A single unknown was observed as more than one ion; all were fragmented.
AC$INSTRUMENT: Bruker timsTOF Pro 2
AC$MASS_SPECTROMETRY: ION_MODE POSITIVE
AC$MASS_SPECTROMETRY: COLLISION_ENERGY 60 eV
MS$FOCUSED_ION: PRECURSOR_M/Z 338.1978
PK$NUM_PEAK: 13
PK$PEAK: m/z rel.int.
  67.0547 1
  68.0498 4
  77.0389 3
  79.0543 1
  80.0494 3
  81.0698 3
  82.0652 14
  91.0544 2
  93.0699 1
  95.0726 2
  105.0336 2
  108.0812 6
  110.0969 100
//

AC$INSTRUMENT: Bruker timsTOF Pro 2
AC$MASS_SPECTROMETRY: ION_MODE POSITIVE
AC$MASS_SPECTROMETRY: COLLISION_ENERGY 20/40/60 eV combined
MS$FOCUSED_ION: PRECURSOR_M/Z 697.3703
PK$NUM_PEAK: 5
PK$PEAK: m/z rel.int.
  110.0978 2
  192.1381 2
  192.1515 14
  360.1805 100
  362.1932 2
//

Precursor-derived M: 337.1905 from 338.1978 as [M+H]+; 337.1905 from 697.3703 as [2M+Na]+.
FORMULA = C19H23N5O
FRAGMENTS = from the [M+H]+ precursor, 110.0969 C7H12N+, 108.0812 C7H10N+, 82.0652 C5H8N+, 68.0498 C4H6N+
NAME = 2-(1-{2-[(4-methyl-1H-pyrazol-1-yl)methyl]pyrrolidin-1-yl}ethyl)-5-phenyl-1,3,4-oxadiazole
SMILES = Cc1cnn(CC2CCCN2C(C)c2nnc(-c3ccccc3)o2)c1
